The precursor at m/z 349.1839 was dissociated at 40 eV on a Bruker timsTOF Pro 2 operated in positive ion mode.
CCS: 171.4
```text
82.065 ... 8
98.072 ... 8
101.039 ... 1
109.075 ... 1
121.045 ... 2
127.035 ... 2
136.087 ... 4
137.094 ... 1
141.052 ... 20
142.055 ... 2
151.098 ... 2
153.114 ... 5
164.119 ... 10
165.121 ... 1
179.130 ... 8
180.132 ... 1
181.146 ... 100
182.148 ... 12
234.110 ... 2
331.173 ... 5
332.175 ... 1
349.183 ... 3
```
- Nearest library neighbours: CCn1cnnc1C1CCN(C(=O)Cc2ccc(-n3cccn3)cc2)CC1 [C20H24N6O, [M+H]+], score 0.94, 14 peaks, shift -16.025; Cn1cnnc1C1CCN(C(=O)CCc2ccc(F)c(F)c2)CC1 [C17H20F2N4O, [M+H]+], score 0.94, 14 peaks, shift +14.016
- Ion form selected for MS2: [M+H]+
- What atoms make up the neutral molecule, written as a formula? C18H22F2N4O
- Equivalents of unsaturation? 9
- Identify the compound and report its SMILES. CCn1cnnc1C1CCN(C(=O)CCc2cccc(F)c2F)CC1
